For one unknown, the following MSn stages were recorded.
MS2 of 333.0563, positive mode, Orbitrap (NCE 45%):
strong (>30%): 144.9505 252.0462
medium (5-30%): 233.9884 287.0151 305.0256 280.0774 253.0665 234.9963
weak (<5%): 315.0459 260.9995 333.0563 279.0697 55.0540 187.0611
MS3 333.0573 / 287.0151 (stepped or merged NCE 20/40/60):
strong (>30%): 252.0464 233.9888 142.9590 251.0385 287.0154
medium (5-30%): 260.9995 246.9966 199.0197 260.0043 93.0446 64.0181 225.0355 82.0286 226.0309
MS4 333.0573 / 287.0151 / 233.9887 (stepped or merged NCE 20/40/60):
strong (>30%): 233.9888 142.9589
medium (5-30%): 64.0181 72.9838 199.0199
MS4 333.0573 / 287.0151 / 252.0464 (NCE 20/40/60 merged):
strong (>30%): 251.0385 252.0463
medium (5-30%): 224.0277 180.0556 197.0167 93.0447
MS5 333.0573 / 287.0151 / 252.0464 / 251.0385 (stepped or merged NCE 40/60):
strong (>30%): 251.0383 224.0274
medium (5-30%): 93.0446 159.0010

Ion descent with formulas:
C15H14ClN4OS+, minus C2H6O gives C13H8ClN4S+, minus C3H3N gives C10H5ClN3S+
C15H14ClN4OS+, minus C2H6O gives C13H8ClN4S+, minus Cl gives C13H8N4S+, minus H gives C13H7N4S+
{"adduct": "[M+H]+", "formula": "C15H13ClN4OS", "smiles": "c1cc(NC(=O)c2ccc(Cl)s2)c2nnc(C3CCC3)n2c1", "name": "5-CHLORO-N-{3-CYCLOBUTYL-[1,2,4]TRIAZOLO[4,3-A]PYRIDIN-8-YL}THIOPHENE-2-CARBOXAMIDE"}
